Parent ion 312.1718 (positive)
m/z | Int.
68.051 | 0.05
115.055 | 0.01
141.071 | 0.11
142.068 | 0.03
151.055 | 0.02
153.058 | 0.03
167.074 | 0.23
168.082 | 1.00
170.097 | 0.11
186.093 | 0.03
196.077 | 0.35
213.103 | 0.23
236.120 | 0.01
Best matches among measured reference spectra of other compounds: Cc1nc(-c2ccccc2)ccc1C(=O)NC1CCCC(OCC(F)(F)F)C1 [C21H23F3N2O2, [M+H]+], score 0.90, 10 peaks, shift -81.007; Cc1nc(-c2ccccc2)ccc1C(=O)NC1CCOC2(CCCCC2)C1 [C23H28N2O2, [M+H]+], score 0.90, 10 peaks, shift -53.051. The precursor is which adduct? [M+H]+. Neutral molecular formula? C18H21N3O2. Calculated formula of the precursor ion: C18H22N3O2+. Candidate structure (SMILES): COC1CNCC1NC(=O)c1cncc(-c2cccc(C)c2)c1. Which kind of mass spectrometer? Bruker timsTOF Pro 2. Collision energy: 40 eV. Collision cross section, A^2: 187.8.
